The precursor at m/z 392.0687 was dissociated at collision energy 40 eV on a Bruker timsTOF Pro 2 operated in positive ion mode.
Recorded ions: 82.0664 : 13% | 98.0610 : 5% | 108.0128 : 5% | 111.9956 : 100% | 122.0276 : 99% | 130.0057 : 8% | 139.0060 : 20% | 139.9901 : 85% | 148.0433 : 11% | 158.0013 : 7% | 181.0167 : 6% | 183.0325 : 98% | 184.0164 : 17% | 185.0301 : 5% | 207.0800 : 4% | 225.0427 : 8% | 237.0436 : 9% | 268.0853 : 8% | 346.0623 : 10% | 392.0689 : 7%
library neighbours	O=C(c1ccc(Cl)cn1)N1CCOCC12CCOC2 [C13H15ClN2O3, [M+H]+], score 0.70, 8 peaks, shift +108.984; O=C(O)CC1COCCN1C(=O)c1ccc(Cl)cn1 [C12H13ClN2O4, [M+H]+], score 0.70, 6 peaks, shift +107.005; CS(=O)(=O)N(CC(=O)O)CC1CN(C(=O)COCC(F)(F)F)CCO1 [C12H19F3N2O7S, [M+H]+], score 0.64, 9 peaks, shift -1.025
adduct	[M+H]+
formula	C14H18ClN3O6S
precursor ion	C14H19ClN3O6S+
rdbe	7
smiles	CS(=O)(=O)N(CC(=O)O)CC1CN(C(=O)c2ccc(Cl)cn2)CCO1
